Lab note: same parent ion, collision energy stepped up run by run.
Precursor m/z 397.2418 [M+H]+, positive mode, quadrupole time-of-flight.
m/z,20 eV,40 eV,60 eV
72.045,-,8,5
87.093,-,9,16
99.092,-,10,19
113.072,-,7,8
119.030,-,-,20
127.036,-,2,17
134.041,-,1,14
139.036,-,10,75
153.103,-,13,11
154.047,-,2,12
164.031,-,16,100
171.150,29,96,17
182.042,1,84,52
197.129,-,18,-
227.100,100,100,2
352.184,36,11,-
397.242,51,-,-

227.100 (C11H13F2N2O+) is most intense at low collision energy but is overtaken by 164.031 (C9H4F2N+) at high collision energy.
Fragments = 352.184 C18H24F2N3O2+, 227.100 C11H13F2N2O+, 197.129 C10H17N2O2+, 182.042 C9H6F2NO+, 171.150 C9H19N2O+, 164.031 C9H4F2N+, 154.047 C8H6F2N+, 139.036 C8H5F2+
Formula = C20H30F2N4O2
Smiles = CN(C)C(CNC(=O)N1CCN(C2CCOCC2)CC1)c1c(F)cccc1F
